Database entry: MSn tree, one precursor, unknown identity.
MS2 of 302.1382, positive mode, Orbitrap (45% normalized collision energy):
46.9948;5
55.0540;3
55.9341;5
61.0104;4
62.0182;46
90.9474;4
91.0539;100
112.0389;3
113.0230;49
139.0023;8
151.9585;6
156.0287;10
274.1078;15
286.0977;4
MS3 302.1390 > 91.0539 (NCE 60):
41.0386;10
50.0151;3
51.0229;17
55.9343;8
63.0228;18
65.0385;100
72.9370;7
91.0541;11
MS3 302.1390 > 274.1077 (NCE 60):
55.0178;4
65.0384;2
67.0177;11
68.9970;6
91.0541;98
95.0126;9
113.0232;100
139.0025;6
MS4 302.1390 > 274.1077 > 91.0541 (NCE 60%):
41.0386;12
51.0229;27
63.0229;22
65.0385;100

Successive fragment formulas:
C17H20NO4+ -(C10H13NO4)-> C7H7+
C17H20NO4+ -(C2H4)-> C15H16NO4+ -(C8H9NO4)-> C7H7+
- What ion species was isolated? [M+H]+
- Determine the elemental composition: C17H19NO4
- Compound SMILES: CCOc1coc(C(=O)NCCCc2ccccc2)cc1=O
